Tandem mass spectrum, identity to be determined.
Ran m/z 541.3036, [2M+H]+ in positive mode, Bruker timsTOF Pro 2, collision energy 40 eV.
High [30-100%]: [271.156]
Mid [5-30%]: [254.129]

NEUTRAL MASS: 270.1481
PRECURSOR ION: C30H37N8O2+
FRAGMENTS: 271.156 C15H19N4O+, 254.129 C15H16N3O+
FORMULA: C15H18N4O
GROUPS: amide; primary amine; benzene ring; imidazole
SMILES: c1ccc(NC(=O)C2CCc3cncn3C2)cc1CN
